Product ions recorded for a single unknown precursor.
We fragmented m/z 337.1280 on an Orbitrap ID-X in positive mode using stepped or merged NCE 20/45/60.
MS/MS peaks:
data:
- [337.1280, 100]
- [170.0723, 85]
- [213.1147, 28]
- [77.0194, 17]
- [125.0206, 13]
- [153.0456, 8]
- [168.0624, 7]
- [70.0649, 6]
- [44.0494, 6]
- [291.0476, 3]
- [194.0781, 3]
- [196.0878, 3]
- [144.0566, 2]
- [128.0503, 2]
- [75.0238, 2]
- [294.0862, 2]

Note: [M+H]+ assumed; M = 337.1280 - 1.0073 = 336.1207 Da.
Of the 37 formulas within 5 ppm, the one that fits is C13H16F4N4O2 (-0.6 ppm, RDBE 6).
What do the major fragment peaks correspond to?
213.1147 C9H14FN4O+, loss of C4H3F3O
170.0723 C7H9FN3O+, loss of C6H8F3NO
153.0456 C7H6FN2O+, loss of C6H11F3N2O
125.0206 C4H4F3O+, loss of C9H13FN4O
77.0194 C3H3F2+, loss of C10H14F2N4O2
70.0649 C4H8N+, loss of C9H9F4N3O2
44.0494 C2H6N+, loss of C11H11F4N3O2
Matched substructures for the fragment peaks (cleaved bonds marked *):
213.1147 *N1CCN(c2nc(C)c(F)c(=O)[nH]2)CC1
125.0206 *C(=O)CCC(F)(F)F
Which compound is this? 5-fluoro-6-methyl-2-[4-(4,4,4-trifluorobutanoyl)piperazin-1-yl]-3,4-dihydropyrimidin-4-one, C13H16F4N4O2, SMILES N1(C(=O)CCC(F)(F)F)CCN(c2nc(C)c(F)c(=O)[nH]2)CC1.
